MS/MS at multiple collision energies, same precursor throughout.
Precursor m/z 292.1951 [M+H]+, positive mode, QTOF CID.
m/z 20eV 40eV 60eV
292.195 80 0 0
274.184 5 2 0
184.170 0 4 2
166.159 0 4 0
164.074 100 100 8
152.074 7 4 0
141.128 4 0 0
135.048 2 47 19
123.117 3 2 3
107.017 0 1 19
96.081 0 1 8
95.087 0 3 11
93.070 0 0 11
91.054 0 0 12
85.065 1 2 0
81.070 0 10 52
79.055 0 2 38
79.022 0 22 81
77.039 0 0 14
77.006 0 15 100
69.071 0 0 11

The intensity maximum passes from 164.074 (C6H14NO2S+) at low energy to 77.006 (C2H5OS+) at high energy.
1. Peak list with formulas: 164.074 C6H14NO2S+, 135.048 C5H11O2S+, 107.017 C3H7O2S+, 95.087 C7H11+, 93.070 C7H9+, 91.054 C7H7+, 81.070 C6H9+, 79.055 C6H7+
2. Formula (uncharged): C14H29NO3S
3. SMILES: CCS(=O)(=O)CC(C)NCC1CCOC1C(C)(C)C
4. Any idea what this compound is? {[(2S,3R)-2-tert-butyloxolan-3-yl]methyl}[1-(ethanesulfonyl)propan-2-yl]amine
